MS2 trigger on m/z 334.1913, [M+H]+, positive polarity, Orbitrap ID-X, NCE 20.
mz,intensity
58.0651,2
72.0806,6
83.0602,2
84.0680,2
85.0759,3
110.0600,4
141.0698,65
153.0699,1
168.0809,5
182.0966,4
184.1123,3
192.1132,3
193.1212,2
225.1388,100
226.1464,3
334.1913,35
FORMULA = C21H23N3O
SMILES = CC(=NN1CCN(Cc2cccc3ccccc23)CC1)c1ccco1
